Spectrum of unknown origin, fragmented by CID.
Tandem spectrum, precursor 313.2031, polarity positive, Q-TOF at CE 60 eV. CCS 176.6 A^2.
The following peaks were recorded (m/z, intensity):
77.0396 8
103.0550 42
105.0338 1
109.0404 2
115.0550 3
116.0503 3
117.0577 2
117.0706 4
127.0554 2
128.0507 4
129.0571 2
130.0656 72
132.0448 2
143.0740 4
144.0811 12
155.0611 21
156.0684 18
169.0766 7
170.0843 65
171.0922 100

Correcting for [M+H]+, the parent compound comes out at 313.2031 - 1.0073 = 312.1958 Da.
19 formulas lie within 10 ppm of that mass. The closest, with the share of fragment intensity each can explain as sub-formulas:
C18H24N4O +2.6 ppm, 100%
C8H25FN10S -3.3 ppm, 25%
C8H22F2N10O +3.9 ppm, 62%
C10H28N6O3S +4.7 ppm, 51%
C11H21FN10 +7.5 ppm, 63%
We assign C18H24N4O, which fits the MS/MS peaks best (+2.6 ppm; RDBE = 9).
Which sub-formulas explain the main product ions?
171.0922 C11H11N2+, loss of C7H14N2O
170.0843 C11H10N2+, loss of C7H15N2O
169.0766 C11H9N2+, loss of C7H16N2O
156.0684 C10H8N2+, loss of C8H17N2O
155.0611 C10H7N2+, loss of C8H18N2O
116.0503 C8H6N+, loss of C10H19N3O
77.0396 C6H5+, loss of C12H20N4O; phenyl
Fragment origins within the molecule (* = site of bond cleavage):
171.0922 *C(c1ccccc1)c1nccn1C
170.0843 *C(c1ccccc1)c1nccn1C
169.0766 *C(c1ccccc1)c1nccn1C
156.0684 *C(c1ccccc1)c1nccn1*
Pretty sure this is Cn1ccnc1C(NC(=O)N(C)CC1CCC1)c1ccccc1 - formula checks out as C18H24N4O.
